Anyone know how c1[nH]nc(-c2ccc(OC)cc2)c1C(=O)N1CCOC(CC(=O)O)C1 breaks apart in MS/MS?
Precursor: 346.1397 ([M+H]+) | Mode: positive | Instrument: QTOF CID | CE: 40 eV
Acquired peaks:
STRONG (> 30 %): 201.0665 | MEDIUM (5–30 %): 146.0606 / 174.0557 | WEAK (≤ 5 %): 158.0597 / 186.0431
Ion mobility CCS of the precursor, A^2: 180.7
